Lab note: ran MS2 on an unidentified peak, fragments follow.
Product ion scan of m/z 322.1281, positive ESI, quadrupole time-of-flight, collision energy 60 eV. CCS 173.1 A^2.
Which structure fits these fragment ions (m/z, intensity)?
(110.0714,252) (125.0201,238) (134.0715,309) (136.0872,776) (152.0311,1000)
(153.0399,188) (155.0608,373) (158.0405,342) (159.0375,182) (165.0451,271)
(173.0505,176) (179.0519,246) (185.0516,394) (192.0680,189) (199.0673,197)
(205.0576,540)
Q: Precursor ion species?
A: [M+H]+
Q: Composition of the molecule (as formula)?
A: C15H14F3N5
Q: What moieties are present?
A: aniline nitrogen, nitrile, benzene ring, trifluoromethyl
Q: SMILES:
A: Cc1nc2n(n1)CC(Nc1ccc(C(F)(F)F)c(C#N)c1)CC2
